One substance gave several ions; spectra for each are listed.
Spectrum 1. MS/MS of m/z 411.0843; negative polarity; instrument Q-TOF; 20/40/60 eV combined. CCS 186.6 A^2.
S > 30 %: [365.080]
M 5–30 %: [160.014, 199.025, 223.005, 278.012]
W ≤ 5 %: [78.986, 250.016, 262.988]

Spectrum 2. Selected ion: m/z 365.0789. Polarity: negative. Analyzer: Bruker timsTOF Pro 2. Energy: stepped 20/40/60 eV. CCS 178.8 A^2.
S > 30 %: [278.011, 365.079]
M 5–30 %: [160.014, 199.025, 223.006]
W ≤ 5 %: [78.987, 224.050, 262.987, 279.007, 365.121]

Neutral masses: 366.0861 from 411.0843 as [M+HCOO]-, 366.0862 from 365.0789 as [M-H]-.
- Suggest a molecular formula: C14H17F3N2O4S
- Identify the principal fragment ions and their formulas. from the [M-H]- precursor, 278.011 C10H7F3NO3S-; 78.987 CH3O2S-
- SMILES: N1(C(=O)NCc2cc(C(F)(F)F)cc(S(C)(=O)=O)c2)CCOCC1
